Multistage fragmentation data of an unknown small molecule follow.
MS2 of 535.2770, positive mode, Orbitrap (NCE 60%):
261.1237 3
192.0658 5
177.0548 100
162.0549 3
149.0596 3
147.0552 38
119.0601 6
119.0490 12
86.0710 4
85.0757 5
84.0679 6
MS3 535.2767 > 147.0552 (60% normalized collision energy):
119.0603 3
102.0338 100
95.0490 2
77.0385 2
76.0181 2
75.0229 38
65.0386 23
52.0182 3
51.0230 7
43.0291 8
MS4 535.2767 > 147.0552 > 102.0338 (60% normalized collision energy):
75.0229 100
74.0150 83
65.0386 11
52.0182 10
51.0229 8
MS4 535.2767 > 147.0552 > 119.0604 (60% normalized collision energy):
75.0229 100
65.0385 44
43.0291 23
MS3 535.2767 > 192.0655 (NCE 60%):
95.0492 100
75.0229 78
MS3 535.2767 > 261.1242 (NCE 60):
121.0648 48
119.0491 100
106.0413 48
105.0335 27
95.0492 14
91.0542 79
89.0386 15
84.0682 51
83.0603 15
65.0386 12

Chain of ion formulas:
C27H35N8O4+ -(C19H28N6O3)-> C8H7N2O+ -(CH3NO)-> C7H4N+
C27H35N8O4+ -(C19H28N6O3)-> C8H7N2O+ -(CO)-> C7H7N2+
C27H35N8O4+ -(C17H25N7O)-> C10H10NO3+
C27H35N8O4+ -(C13H18N6O)-> C14H17N2O3+
Ion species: [M+H]+
What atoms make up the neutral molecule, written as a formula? C27H34N8O4
What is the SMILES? COC(=O)c1cc(CN2CCN(C(=N)N)CC2)cc(C(=O)N2CCN(C(=O)c3ccc(C(=N)N)cc3)CC2)c1
